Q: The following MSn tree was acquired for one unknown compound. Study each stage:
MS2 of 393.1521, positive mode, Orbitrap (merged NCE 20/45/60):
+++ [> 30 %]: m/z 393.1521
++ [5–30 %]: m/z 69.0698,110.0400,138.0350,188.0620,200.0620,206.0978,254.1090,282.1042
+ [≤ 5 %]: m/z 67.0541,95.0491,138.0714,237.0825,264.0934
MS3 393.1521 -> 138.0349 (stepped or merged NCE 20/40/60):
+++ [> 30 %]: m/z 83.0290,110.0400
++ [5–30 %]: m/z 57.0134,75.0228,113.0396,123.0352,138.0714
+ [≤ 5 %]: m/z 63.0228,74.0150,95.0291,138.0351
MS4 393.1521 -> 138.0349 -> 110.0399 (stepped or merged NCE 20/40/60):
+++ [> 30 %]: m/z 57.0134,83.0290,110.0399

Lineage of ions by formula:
C22H19F2N4O+ -(C15H14FN3)-> C7H5FNO+ -(CO)-> C6H5FN+
ADDUCT	[M+H]+
FORMULA	C22H18F2N4O
SMILES	N#Cc1cnc2ccc(F)cc2c1N1CCC(C(=O)Nc2ccc(F)cc2)CC1
